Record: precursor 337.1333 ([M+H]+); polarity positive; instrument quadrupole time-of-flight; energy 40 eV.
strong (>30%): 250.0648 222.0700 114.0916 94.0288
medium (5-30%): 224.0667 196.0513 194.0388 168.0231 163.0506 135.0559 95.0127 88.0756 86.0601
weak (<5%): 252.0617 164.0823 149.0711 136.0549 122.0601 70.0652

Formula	C15H20N4O3S
Groups	amide, thioether, morpholine, furan
Smiles	C(=O)(C(C)Sc1nnc(-c2ccco2)n1CC)N1CCOCC1
